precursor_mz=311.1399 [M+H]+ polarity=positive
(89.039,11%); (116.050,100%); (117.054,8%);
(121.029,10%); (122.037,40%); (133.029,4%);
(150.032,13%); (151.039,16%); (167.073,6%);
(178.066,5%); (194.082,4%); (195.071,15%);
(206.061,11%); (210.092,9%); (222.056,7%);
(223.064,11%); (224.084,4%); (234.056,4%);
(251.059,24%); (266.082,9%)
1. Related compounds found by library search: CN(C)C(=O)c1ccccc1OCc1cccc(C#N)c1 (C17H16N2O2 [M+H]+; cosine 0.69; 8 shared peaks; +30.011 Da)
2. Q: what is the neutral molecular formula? C18H18N2O3
3. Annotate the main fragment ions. 151.039 C8H7O3+, 122.037 C7H6O2+, 116.050 C8H6N+
4. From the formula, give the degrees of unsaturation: 11
5. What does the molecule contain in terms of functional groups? amide; methoxy; nitrile; benzene ring
6. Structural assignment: COc1cccc(C(=O)N(C)C)c1OCc1ccccc1C#N
7. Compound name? 2-[(2-cyanophenyl)methoxy]-3-methoxy-N,N-dimethylbenzamide
8. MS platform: Bruker timsTOF Pro 2
9. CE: 40 eV
10. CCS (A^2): 164.8
